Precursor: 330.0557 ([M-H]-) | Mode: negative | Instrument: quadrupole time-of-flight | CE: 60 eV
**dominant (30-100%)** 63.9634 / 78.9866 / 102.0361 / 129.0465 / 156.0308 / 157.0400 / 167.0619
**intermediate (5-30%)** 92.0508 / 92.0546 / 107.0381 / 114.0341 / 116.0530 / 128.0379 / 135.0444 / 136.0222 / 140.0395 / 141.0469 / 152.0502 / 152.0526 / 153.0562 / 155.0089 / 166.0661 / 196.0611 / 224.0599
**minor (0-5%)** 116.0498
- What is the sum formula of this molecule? C15H13N3O4S
- Top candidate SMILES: n1cc(NC(=O)c2ccoc2)cn1-c1ccccc1S(C)(=O)=O
- What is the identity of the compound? N-[1-(2-methanesulfonylphenyl)-1H-pyrazol-4-yl]furan-3-carboxamide
